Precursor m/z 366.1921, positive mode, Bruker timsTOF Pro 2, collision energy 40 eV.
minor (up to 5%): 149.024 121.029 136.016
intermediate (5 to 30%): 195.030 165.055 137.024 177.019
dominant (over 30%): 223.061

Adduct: [M+H]+
Formula: C19H27NO6
Rdbe: 7
Smiles: CCOc1cc(C(=O)N2CCOCC2CC(C)C)ccc1OCC(=O)O
Name: 2-{2-ethoxy-4-[3-(2-methylpropyl)morpholine-4-carbonyl]phenoxy}acetic acid
